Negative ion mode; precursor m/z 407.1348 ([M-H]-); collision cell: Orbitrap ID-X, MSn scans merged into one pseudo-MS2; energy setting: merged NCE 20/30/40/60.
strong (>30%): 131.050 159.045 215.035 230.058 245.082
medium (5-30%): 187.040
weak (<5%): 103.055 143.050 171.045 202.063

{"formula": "C20H24O9", "name": "Torachrysone 8-O-Glucoside", "smiles": "O=C(C)c1c(C)cc2cc(OC)cc(OC3OC(CO)C(O)C(O)C3O)c2c1O", "main_family": "Polygonaceae"}
